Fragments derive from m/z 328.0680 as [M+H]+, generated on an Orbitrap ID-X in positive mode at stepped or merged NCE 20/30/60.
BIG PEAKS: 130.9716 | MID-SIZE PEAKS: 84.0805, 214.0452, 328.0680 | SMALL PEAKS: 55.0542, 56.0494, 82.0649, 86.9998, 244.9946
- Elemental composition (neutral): C14H15ClFN3OS
- Elucidated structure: Fc1cnc(OC2CCN(Cc3ccc(Cl)s3)CC2)nc1
- Chemical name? 2-({1-[(5-chlorothiophen-2-yl)methyl]piperidin-4-yl}oxy)-5-fluoropyrimidine
